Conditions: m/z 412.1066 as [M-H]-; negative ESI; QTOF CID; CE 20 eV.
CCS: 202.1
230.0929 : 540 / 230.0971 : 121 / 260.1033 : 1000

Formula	C21H20ClN3O4
Precursor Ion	C21H19ClN3O4-
Smiles	Cc1c(NC(=O)COC(=O)Cc2ccc(Cl)cc2)c(=O)n(-c2ccccc2)n1C
